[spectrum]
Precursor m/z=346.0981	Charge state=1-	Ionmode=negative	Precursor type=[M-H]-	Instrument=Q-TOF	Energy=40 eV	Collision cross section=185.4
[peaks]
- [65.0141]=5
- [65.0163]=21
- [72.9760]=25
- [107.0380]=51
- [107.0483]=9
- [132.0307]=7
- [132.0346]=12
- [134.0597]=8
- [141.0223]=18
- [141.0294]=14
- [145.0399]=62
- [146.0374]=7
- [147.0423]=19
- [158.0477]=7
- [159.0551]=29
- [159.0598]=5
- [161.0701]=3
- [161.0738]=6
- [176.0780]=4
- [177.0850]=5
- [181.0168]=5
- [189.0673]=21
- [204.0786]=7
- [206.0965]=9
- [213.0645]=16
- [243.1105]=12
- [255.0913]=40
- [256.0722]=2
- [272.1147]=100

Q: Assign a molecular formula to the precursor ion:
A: C15H16N5O3S-
Q: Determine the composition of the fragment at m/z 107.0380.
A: C4H3N4-
Q: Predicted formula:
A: C15H17N5O3S
Q: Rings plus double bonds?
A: 10
Q: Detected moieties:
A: amide, aniline nitrogen, thioether, benzene ring, pyrimidine
Q: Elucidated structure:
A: c1c(N)nc(SCC(=O)Nc2ccc3c(c2)OCCCO3)nc1N
